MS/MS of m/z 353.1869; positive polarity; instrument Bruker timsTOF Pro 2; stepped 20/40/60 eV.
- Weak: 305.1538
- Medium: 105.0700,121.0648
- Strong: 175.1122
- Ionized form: [M+H]+
- Formula: C21H24N2O3
- Annotation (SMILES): COc1ccc(C2(NC(=O)c3ccc(NC(C)=O)cc3)CCCC2)cc1
